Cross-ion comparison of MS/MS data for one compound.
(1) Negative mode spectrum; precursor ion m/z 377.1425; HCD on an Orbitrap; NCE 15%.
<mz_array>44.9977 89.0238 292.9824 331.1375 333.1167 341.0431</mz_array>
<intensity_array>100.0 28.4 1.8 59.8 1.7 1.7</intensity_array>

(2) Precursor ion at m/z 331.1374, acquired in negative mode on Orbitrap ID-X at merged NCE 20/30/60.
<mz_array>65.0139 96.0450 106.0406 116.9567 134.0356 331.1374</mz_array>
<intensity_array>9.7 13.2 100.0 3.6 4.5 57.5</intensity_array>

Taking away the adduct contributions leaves 332.1443 from 377.1425 as [M+HCOO]-, 332.1447 from 331.1374 as [M-H]-.
{"formula": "C17H18F2N4O", "fragments": "from the [M+HCOO]- precursor, 331.1375 C17H17F2N4O-", "smiles": "O=C(C1NCc2[nH]ncc21)N1CCC(c2cccc(F)c2F)CC1"}
